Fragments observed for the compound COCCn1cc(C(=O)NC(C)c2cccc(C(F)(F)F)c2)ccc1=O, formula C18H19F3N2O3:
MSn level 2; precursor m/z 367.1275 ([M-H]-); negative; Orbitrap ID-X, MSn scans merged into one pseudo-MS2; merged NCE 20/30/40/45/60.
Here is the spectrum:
367.1271 100 C18H18F3N2O3-
94.0298 50 C5H4NO-
120.0454 48 C7H6NO-
145.0270 34 C7H4F3-
92.0506 29 C6H6N-
41.9984 17 CNO-
199.0251 14 C9H4F3NO-
214.0479 10
68.9957 8 CF3-
138.0555 4 C7H8NO2-
66.0349 3 C4H4N-
41.0031 3 C2HO-
51.0239 2
